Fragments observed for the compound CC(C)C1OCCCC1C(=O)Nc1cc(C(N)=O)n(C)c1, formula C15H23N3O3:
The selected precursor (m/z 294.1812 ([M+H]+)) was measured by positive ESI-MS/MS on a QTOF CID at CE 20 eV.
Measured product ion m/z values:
    294.1815	100 "C15H24N3O3+"
    277.1555	16 "C15H21N2O3+"
    276.1709	28 "C15H22N3O2+"
    259.1453	3 "C15H19N2O2+"
    251.1762	26 "C14H23N2O2+"
    233.1656	13 "C14H21N2O+"
    194.1282	2 "C10H16N3O+"
    166.0619	12 "C7H8N3O2+"
    155.1074	10 "C9H15O2+"
    140.0826	54 "C6H10N3O+"
    138.0664	5 "C6H8N3O+"
    137.0969	5 "C9H13O+"
    127.1125	13 "C8H15O+"
    123.0561	15 "C6H7N2O+"
    109.1018	13 "C8H13+"
    97.0767	24 "C5H9N2+"
